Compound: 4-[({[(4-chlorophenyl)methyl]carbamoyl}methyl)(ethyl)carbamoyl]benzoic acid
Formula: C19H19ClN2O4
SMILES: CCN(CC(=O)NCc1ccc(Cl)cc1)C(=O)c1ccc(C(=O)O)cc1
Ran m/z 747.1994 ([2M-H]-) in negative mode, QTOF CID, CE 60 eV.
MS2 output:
133.055 (153), 138.012 (154, C7H5ClN-), 148.077 (681, C9H10NO-), 159.035 (61), 160.077 (61, C10H10NO-), 162.093 (614, C10H12NO-), 162.099 (112), 206.083 (124, C11H12NO3-), 244.054 (246), 251.059 (729, C12H12ClN2O2-), 301.074 (607, C16H14ClN2O2-), 329.105 (999, C18H18ClN2O2-)
